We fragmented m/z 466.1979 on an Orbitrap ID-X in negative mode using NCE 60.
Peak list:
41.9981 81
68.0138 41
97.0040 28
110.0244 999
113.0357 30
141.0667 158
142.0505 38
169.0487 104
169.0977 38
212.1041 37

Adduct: [M-H]-
Candidate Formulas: C18H38Cl2F2N3O2P (+1.1 ppm), C31H27F2NO (-1.9 ppm), C23H29ClF3N5 (-2.5 ppm), C22H30FN3O7 (-3.4 ppm), C20H33Cl2F2N5O (+4.6 ppm); 93 CHNOPSFCl formulas within 5 ppm
Formula: C22H30FN3O7
Fragments: 141.0667 C6H9N2O2-; 110.0244 C5H4NO2-; 41.9981 CNO-
Smiles: COC(=O)CC(NC(=O)C(C)NC(=O)C(NC(=O)OCc1ccccc1)C(C)C)C(=O)CF
